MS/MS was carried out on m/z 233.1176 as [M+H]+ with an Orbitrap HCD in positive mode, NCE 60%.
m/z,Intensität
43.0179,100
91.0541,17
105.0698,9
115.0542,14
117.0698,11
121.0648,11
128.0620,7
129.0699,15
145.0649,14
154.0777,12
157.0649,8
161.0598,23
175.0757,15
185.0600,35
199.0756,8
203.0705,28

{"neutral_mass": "232.1099", "precursor_ion": "C14H17O3+", "fragments": "203.0705 C12H11O3+, 185.0600 C12H9O2+, 175.0757 C11H11O2+, 161.0598 C10H9O2+, 145.0649 C10H9O+, 129.0699 C10H9+, 91.0541 C7H7+, 43.0179 C2H3O+", "formula": "C14H16O3", "np_class": "Terpenoids / Meroterpenoids / Merohemiterpenoids", "smiles": "COc1cc2c(cc1C(C)=O)C=CC(C)(C)O2", "name": "Encecalin"}
